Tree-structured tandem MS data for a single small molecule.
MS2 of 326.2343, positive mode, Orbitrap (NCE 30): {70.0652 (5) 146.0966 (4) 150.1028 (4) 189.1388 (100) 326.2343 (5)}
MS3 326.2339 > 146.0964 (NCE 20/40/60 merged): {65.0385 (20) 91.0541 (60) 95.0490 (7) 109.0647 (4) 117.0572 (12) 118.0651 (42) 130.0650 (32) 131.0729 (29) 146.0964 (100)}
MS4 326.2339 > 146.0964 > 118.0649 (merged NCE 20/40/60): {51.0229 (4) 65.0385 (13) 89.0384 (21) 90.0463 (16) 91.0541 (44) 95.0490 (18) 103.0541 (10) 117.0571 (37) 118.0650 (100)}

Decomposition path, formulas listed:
C19H28N5+ -(C9H16N4)-> C10H12N+ -(C2H4)-> C8H8N+
{"adduct": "[M+H]+", "formula": "C19H27N5", "name": "Dapiprazole", "smiles": "Cc1ccccc1N1CCN(CCc2nnc3n2CCCC3)CC1"}
